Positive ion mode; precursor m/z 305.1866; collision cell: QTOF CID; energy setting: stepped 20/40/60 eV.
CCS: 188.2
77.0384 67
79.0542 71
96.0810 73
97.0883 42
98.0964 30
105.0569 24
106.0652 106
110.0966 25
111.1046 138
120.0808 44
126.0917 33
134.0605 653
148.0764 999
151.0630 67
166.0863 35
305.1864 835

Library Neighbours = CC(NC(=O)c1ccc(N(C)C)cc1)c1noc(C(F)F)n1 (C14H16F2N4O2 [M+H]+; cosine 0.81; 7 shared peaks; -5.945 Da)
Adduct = [M+H]+
Formula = C17H24N2O3
Name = 2-(4-methylpiperidin-1-yl)-2-oxoethyl 4-(dimethylamino)benzoate
Smiles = CC1CCN(C(=O)COC(=O)c2ccc(N(C)C)cc2)CC1
